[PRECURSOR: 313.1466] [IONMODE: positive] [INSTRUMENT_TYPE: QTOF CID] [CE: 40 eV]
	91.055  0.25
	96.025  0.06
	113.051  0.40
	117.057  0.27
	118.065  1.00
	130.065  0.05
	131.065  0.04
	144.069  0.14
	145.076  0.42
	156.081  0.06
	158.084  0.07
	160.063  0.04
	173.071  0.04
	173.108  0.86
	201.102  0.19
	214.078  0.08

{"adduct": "[M+H]+", "formula": "C17H17FN4O", "fragments": "214.078 C12H9FN3+, 201.102 C12H13N2O+, 173.108 C11H13N2+, 158.084 C10H10N2+, 145.076 C9H9N2+, 144.069 C9H8N2+, 118.065 C8H8N+, 113.051 C5H6FN2+", "groups": "lactam; pyridine; aryl fluoride", "smiles": "O=C1CC(Nc2ncccc2F)C(c2cccnc2)N1C1CC1"}
